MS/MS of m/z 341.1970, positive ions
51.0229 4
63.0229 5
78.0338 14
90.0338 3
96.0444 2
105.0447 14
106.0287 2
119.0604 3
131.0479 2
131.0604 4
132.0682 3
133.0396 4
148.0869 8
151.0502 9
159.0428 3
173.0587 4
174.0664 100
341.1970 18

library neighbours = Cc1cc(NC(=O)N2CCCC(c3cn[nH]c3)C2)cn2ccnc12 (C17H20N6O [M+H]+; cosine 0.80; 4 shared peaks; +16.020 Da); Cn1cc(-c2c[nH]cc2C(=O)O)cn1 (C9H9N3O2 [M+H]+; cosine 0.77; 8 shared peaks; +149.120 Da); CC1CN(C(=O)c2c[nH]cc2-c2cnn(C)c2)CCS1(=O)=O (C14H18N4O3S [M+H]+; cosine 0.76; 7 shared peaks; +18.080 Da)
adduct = [M+H]+
formula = C19H24N4O2
fragments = 174.0664 C9H8N3O+, 151.0502 C7H7N2O2+, 148.0869 C8H10N3+, 131.0604 C8H7N2+, 105.0447 C6H5N2+, 78.0338 C5H4N+, 63.0229 C5H3+, 51.0229 C4H3+
smiles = Cc1cc(NC(=O)NC2C3CCOC3C23CCCC3)cn2ccnc12
instrument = Orbitrap ID-X, MSn scans merged into one pseudo-MS2
collision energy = NCE 20/40/45/60 merged
